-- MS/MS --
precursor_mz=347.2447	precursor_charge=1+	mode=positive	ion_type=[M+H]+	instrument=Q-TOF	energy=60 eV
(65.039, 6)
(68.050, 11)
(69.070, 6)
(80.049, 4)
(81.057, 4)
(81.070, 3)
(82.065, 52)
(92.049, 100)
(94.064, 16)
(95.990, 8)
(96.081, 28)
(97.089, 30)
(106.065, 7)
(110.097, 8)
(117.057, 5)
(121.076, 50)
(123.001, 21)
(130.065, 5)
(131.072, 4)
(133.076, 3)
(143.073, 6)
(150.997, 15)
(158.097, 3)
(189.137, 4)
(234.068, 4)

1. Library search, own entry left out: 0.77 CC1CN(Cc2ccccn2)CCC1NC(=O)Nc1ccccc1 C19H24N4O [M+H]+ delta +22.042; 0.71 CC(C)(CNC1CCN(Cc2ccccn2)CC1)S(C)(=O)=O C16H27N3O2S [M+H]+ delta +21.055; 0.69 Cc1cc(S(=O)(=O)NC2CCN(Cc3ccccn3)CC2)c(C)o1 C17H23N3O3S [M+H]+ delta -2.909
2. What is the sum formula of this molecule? C19H30N4O2
3. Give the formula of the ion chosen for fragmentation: C19H31N4O2+
4. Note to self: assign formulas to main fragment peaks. 121.076 C7H9N2+, 92.049 C6H6N+, 82.065 C5H8N+
5. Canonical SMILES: COC(=O)N1CCC(NC2CCN(Cc3ccccn3)CC2C)CC1
